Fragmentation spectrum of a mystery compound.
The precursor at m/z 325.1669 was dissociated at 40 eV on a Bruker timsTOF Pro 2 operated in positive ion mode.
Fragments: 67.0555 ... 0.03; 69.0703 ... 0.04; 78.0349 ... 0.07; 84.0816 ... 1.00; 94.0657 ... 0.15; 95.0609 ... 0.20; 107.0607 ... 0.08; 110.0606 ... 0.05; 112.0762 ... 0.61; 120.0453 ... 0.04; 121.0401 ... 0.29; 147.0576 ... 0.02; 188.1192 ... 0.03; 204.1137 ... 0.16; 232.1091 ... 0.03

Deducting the [M+H]+ adduct from the precursor gives 325.1669 - 1.0073 = 324.1596 Da.
Taking C18H20N4O2 from the 33 candidates at 10 ppm (+3.1 ppm error, RDBE 11).
Going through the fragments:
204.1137 C11H14N3O+, loss of C7H7NO
121.0401 C6H5N2O+, loss of C12H16N2O
112.0762 C6H10NO+, loss of C12H11N3O
95.0609 C5H7N2+, loss of C13H14N2O2
84.0816 C5H10N+, loss of C13H11N3O2; tetrahydropyridinium (piperidine type)
Fragment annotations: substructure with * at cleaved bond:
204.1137 *N1CCCC(C(=O)Nc2cccnc2)C1
121.0401 *C(=O)Nc1cccnc1
95.0609 *Nc1cccnc1
84.0816 *C1CCCN(*)C1
The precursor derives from N1-phenyl-N3-(pyridin-3-yl)piperidine-1,3-dicarboxamide (C18H20N4O2), SMILES O=C(Nc1cccnc1)C1CCCN(C(=O)Nc2ccccc2)C1.
Alternative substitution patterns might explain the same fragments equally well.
